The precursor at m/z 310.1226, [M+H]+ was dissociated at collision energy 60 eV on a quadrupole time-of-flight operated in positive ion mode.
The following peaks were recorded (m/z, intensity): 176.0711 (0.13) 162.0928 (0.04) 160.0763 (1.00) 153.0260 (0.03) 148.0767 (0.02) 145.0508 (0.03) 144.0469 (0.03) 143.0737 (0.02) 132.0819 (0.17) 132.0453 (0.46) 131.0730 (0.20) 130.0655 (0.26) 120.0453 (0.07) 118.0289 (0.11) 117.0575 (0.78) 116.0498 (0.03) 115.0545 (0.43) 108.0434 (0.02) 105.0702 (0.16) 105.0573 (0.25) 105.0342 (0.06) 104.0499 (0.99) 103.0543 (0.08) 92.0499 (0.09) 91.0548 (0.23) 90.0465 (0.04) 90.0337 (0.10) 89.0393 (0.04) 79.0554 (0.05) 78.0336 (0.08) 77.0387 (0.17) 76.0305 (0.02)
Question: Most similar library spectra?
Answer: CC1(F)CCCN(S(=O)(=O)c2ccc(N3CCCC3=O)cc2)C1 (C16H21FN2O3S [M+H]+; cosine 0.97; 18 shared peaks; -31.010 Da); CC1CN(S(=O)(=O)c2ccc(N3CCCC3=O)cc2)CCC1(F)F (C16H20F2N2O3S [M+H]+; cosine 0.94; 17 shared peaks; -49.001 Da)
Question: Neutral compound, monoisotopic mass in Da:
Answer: 309.1147
Question: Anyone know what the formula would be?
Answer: C14H19N3O3S
Question: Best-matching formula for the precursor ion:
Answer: C14H20N3O3S+
Question: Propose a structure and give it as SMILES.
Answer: NC1CCN(S(=O)(=O)c2ccc(N3CCCC3=O)cc2)C1
Question: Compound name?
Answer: 1-{4-[(3-aminopyrrolidin-1-yl)sulfonyl]phenyl}pyrrolidin-2-one
